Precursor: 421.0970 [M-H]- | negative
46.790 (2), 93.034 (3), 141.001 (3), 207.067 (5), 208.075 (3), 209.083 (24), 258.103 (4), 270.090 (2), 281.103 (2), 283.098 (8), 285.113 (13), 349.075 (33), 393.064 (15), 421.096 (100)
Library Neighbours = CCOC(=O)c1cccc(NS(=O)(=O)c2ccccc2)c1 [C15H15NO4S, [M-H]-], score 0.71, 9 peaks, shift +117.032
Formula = C21H18N4O4S
Fragments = 393.064 C19H13N4O4S-; 209.083 C12H9N4-; 207.067 C12H7N4-
Neutral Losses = C2H4 (ethylene) to 393.064
Smiles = CCOC(=O)c1cnc2ccc(-c3cncc(NS(=O)(=O)c4ccccc4)c3)cn12
Instrument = Orbitrap ID-X
Collision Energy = merged NCE 20/45/60
